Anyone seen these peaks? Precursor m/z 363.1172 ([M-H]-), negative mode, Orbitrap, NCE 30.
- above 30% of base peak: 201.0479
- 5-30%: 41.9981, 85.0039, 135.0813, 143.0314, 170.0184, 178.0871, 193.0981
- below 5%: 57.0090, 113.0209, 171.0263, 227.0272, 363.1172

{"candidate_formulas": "C19H14F2N6 (-0.9 ppm), C17H23ClF2O4 (-2.2 ppm), C18H18F2N2O4 (+2.8 ppm), C10H17FN8O6 (-2.8 ppm), C11H21N6O6P (-4.2 ppm); 55 CHNOPSFCl formulas within 5 ppm", "formula": "C18H18F2N2O4", "smiles": "O=C(NNC(=O)c1ccc(O)c(C)c1CC)C(O)c1cc(F)cc(F)c1"}
